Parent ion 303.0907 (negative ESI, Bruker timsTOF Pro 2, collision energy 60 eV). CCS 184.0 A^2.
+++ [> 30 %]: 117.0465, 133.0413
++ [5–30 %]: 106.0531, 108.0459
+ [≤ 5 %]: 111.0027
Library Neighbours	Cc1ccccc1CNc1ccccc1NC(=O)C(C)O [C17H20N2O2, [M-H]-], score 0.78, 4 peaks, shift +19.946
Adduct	[M-H]-
Formula	C16H17ClN2O2
Fragments	133.0413 C7H5N2O-; 117.0465 C7H5N2-; 106.0531 C6H6N2-
Smiles	CC(O)C(=O)Nc1ccccc1NCc1ccc(Cl)cc1
